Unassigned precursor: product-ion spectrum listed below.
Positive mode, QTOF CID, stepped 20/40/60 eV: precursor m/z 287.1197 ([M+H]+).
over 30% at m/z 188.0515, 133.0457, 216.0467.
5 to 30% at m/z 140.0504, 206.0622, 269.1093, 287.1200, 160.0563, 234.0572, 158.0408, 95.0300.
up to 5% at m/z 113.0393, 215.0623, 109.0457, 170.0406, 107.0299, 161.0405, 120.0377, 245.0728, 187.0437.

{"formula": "C16H15FN2O2", "smiles": "C1(C)CC1NC(=O)c1ccc(Oc2cccc(F)c2)cn1"}
